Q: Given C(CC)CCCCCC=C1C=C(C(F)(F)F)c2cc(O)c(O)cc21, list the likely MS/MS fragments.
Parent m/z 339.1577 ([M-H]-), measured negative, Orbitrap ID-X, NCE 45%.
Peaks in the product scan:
ProductMz:
220.0333; 233.0414; 234.0503; 240.0397; 248.0647; 319.1504
rel. int.:
264; 51; 37; 1000; 94; 399
